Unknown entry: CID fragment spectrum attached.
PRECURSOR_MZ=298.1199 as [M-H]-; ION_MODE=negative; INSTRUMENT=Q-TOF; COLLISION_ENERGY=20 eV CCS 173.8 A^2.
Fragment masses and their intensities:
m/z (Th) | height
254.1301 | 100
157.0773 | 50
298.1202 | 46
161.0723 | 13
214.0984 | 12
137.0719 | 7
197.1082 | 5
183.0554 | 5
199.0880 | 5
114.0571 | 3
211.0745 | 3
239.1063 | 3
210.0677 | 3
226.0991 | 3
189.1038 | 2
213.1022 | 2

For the [M-H]- case the neutral comes to 298.1199 + 1.0073 = 299.1272 Da.
For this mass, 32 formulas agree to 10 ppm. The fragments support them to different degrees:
C8H19ClFN7O2 -0.3 ppm, 88%
C16H17N3O3 +0.6 ppm, 95%
C9H23ClN5O2P -2.0 ppm, 83%
C8H21N5O5S +2.8 ppm, 88%
C10H18N7O2P +4.1 ppm, 97%
Tie-break: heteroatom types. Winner C16H17N3O3 (+0.6 ppm, RDBE 10); runner-up C10H18N7O2P needs more element kinds.
Identify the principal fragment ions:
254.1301 C15H16N3O-, loss of carbon dioxide (CO2)
214.0984 C12H12N3O-, loss of C4H4O2
183.0554 C11H7N2O-, loss of C5H9NO2
161.0723 C9H9N2O-, loss of C7H7NO2
157.0773 C10H9N2-, loss of C6H7NO3
Bond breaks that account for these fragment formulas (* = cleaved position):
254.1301 *CN(C(=O)c1cnn(-c2ccccc2)c1C)C1CC1
214.0984 *CN(*)C(=O)c1cnn(-c2ccccc2)c1C
183.0554 *C(=O)c1cnn(-c2ccccc2)c1C
157.0773 *c1cnn(-c2ccccc2)c1C
The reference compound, Cc1c(C(=O)N(CC(=O)O)C2CC2)cnn1-c1ccccc1, has the formula C16H17N3O3.
